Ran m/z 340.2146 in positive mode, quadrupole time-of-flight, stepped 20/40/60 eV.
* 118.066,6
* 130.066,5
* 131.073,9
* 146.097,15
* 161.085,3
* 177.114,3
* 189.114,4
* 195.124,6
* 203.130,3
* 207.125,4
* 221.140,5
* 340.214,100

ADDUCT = [M+H]+
FORMULA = C19H25N5O
GROUPS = alcohol; aniline nitrogen; benzene ring; pyrrolidine; pyrimidine
SMILES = CN1CCN(c2cc(N3CCCC3CO)ncn2)Cc2ccccc21
